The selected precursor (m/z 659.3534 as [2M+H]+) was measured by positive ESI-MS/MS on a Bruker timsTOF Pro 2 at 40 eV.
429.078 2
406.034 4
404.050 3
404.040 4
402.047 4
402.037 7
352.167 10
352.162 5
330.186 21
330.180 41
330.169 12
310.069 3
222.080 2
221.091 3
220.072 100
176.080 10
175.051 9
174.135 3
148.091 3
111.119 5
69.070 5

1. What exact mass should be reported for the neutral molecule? 329.1739
2. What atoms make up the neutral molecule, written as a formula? C18H23N3O3
3. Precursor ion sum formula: C36H47N6O6+
4. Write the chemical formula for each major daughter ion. 330.180 C18H24N3O3+; 220.072 C10H10N3O3+; 176.080 C9H10N3O+; 175.051 C9H7N2O2+; 69.070 C5H9+
5. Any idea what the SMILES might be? CC1CCCC(NC(=O)COc2nnc(-c3ccccc3)o2)C1C
